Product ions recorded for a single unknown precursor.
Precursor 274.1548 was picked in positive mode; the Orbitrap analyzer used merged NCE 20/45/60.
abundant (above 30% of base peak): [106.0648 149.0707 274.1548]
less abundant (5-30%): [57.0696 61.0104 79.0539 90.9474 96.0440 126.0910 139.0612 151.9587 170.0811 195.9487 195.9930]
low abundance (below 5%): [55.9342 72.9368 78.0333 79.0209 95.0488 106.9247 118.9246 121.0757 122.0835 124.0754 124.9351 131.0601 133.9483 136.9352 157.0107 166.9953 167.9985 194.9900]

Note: [M+H]+ assumed; M = 274.1548 - 1.0073 = 273.1475 Da.
Even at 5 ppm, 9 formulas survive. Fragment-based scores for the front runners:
C15H19N3O2 -0.7 ppm, 74%
C10H20ClN7 +2.4 ppm, 65%
C8H16FN9O +4.9 ppm, 74%
C12H20FN3O3 -4.9 ppm, 48%
Coverage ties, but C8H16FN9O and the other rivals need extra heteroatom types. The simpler C15H19N3O2 is right (-0.7 ppm; RDBE 8).
Given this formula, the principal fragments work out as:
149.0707 C8H9N2O+, loss of C7H11NO
131.0601 C8H7N2+, loss of C7H13NO2
126.0910 C7H12NO+, loss of C8H8N2O
106.0648 C7H8N+, loss of C8H12N2O2
57.0696 C4H9+, loss of C11H11N3O2; butyl cation
Each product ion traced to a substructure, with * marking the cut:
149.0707 *C(=O)Nc1ncccc1CC
126.0910 *c1cc(C(C)(C)C)on1
106.0648 *c1ncccc1CC
57.0696 *C(C)(C)C
Everything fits CCc1cccnc1NC(=O)c1cc(C(C)(C)C)on1, a C15H19N3O2 molecule.
